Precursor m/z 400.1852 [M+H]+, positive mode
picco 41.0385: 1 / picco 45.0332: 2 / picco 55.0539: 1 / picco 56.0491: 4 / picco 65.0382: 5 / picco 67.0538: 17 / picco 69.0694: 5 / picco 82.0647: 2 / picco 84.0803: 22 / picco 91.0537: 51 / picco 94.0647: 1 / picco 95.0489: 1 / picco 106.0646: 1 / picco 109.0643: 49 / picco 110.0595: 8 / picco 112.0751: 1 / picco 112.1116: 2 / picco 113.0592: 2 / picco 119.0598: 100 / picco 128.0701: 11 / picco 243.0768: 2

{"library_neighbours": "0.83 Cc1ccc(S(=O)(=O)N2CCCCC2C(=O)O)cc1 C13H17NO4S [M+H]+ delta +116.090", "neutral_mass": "399.1794", "formula": "C21H25N3O5", "smiles": "CCOC(=O)C1CCN(C(=O)c2nn(-c3ccc(C)cc3)c(=O)cc2OC)CC1", "instrument": "Orbitrap ID-X", "collision_energy": "60% (normalized)"}
